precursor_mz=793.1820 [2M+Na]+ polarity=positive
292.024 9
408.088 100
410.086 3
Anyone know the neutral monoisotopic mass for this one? 385.0959. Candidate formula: C18H18F3NO3S. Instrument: Bruker timsTOF Pro 2. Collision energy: stepped 20/40/60 eV. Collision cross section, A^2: 268.8.
